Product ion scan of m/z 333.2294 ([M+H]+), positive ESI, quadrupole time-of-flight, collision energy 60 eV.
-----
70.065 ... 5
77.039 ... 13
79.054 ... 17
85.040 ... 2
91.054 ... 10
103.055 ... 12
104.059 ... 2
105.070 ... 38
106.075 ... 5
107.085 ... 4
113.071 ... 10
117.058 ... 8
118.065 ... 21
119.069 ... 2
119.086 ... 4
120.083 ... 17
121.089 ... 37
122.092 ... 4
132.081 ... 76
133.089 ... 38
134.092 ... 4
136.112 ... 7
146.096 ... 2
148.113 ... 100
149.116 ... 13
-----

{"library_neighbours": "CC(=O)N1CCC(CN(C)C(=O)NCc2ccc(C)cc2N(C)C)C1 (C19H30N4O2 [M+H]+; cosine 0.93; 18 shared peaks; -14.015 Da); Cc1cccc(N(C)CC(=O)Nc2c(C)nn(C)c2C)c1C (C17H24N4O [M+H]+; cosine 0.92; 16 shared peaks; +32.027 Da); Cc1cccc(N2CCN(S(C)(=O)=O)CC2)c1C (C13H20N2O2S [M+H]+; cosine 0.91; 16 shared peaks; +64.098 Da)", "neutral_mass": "332.2212", "formula": "C18H28N4O2", "fragments": "148.113 C10H14N+, 132.081 C9H10N+, 121.089 C8H11N+, 118.065 C8H8N+, 105.070 C8H9+", "groups": "amide; aniline nitrogen; urea; benzene ring; pyrrolidine", "smiles": "CCC(=O)N1CCC(NC(=O)NCc2ccc(C)cc2N(C)C)C1"}
